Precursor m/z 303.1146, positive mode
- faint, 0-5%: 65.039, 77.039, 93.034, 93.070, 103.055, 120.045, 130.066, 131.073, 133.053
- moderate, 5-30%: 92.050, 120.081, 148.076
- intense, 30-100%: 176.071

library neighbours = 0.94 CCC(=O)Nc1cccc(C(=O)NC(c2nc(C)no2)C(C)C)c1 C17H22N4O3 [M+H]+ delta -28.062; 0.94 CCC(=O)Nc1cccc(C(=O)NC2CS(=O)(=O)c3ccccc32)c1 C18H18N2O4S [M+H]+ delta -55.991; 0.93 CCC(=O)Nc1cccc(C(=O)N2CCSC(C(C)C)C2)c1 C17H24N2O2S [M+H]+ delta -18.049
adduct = [M+H]+
neutral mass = 302.1067
formula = C16H15FN2O3
fragments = 120.045 C7H6NO+
smiles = CCC(=O)Nc1cccc(C(=O)Nc2ccc(O)cc2F)c1
instrument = Bruker timsTOF Pro 2
collision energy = stepped 20/40/60 eV
ccs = 179.4
